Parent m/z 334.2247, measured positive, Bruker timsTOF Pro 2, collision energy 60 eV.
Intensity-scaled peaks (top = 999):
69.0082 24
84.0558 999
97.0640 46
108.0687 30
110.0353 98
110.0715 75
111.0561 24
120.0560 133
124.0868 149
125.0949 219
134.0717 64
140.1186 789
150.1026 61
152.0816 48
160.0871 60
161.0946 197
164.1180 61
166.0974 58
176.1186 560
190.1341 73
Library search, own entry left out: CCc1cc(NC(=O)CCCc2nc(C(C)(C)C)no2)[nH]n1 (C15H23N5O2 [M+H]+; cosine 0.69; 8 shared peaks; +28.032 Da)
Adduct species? [M+H]+
Which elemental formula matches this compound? C17H27N5O2
Exercise: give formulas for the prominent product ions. 176.1186 C10H14N3+, 140.1186 C7H14N3+, 124.0868 C6H10N3+, 120.0560 C6H6N3+, 84.0558 C3H6N3+
What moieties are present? amide; pyrazole
Elucidated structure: CC(C)(C)c1cc(NC(=O)CCCc2nc(C(C)(C)C)no2)[nH]n1
Identified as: 4-(3-tert-butyl-1,2,4-oxadiazol-5-yl)-N-(3-tert-butyl-1H-pyrazol-5-yl)butanamide
